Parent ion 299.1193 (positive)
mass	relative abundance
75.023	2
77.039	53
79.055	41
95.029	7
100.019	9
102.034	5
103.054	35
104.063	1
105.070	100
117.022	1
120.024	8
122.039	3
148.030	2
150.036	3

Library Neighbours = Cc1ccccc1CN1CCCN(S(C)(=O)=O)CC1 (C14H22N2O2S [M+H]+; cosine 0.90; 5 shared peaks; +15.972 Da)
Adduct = [M+H]+
Candidate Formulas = C17H15FN2O2 (+0.9 ppm), C19H19ClO (-1.4 ppm), C11H17F3N2O4 (-6.8 ppm), C13H11FN8 (+9.9 ppm); 38 CHNOPSFCl formulas within 10 ppm
Formula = C17H15FN2O2
Fragments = 105.070 C8H9+; 103.054 C8H7+; 100.019 C7H2N+; 79.055 C6H7+; 77.039 C6H5+
Diagnostic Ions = 77.039 = phenyl
Smiles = Cc1ccccc1CNC(=O)COc1ccc(C#N)cc1F
Name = 2-(4-cyano-2-fluorophenoxy)-N-[(2-methylphenyl)methyl]acetamide
Instrument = Bruker timsTOF Pro 2
Collision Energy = 60 eV
Ccs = 172.8
